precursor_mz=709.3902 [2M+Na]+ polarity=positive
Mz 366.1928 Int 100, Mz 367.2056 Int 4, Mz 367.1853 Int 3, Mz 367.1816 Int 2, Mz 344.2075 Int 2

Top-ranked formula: C18H25N5O2. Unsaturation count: 9. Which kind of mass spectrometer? Bruker timsTOF Pro 2. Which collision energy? 20 eV. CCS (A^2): 276.9.
